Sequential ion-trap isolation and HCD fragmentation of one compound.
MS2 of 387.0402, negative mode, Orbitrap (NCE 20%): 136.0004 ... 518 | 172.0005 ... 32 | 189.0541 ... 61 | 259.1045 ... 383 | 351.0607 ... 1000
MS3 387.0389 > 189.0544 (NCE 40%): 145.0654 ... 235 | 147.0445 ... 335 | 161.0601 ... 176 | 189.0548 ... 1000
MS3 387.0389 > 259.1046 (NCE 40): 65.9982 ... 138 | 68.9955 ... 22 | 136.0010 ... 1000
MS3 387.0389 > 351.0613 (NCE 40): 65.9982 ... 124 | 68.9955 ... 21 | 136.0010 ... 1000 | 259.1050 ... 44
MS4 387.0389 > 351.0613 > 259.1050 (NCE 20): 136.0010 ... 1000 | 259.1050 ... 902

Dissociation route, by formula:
C13H15ClF3N2O4S- -(ClH)-> C13H14F3N2O4S-
1. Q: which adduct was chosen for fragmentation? [M+Cl]-
2. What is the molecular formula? C13H15F3N2O4S
3. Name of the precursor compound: N-(3-METHYLBUTYL)-5-[5-(TRIFLUOROMETHYL)-1,2-OXAZOL-3-YL]FURAN-2-SULFONAMIDE
4. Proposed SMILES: CC(C)CCNS(=O)(=O)c1ccc(-c2cc(C(F)(F)F)on2)o1
